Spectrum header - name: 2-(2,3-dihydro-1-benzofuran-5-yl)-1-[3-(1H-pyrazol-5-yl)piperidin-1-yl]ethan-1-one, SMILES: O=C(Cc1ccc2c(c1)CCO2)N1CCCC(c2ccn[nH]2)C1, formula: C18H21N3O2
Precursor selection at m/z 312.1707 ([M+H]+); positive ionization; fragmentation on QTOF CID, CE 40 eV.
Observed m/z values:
strong (>30%): 152.1190 133.0653
medium (5-30%): 150.1035 135.0920 123.0922 83.0606 70.0652
weak (<5%): 105.0703 81.0448
CCS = 170.7
